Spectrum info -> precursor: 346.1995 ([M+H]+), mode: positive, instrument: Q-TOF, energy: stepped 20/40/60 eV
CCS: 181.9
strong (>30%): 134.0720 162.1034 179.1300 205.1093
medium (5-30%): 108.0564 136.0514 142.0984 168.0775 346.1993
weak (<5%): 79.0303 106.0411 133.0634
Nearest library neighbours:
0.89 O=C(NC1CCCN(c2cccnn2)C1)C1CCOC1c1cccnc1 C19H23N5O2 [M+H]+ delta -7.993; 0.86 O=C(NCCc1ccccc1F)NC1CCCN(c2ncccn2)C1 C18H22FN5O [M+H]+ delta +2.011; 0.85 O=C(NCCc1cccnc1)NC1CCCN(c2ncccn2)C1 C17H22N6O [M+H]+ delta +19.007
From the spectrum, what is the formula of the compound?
C16H23N7O2
SMILES:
COCCn1cc(NC(=O)NC2CCCN(c3ncccn3)C2)cn1
